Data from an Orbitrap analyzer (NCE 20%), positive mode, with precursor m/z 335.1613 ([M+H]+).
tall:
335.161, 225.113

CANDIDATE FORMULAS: C18H18N6O (-0.6 ppm), C16H27ClO5 (-2.0 ppm), C15H19FN6O2 (-4.0 ppm); 24 CHNOPSFCl formulas within 5 ppm
FORMULA: C18H18N6O
GROUPS: pyridine; pyrimidine
SMILES: c1cncc(-c2nc3c(c(NCc4nc(C5CC5)no4)n2)CCC3)c1
